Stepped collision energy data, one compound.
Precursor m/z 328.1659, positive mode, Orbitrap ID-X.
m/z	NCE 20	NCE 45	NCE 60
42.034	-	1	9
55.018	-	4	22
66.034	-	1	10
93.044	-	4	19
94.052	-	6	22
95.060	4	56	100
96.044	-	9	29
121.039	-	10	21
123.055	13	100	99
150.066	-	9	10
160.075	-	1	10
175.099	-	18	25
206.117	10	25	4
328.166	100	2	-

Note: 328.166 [C18H22N3O3+] is the top peak at low CE, replaced by 95.060 [C5H7N2+] once the energy is high.
Question: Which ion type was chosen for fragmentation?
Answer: [M+H]+
Question: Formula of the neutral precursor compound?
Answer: C18H21N3O3
Question: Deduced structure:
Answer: COc1cc2c(cc1OC)CCN(C(=O)c1ccnnc1C)CC2
